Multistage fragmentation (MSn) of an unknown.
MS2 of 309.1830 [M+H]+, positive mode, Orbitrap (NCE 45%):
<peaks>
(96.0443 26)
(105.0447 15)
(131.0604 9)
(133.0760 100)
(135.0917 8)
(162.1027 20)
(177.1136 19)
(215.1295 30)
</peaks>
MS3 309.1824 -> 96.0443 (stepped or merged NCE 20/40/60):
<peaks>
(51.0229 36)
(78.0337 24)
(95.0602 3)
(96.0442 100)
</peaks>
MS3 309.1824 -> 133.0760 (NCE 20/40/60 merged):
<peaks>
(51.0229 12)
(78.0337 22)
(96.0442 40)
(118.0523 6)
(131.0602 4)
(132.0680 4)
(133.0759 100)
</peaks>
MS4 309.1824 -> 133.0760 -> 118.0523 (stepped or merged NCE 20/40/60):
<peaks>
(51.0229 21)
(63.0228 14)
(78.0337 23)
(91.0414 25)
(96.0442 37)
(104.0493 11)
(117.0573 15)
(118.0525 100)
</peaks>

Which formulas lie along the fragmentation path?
C17H21N6+ -(C9H12N4)-> C8H9N2+ -(CH3)-> C7H6N2+
1. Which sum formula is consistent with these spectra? C17H20N6
2. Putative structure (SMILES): Cc1cc(N(C)C2CN(c3ccccn3)C2)n2nc(C)cc2n1
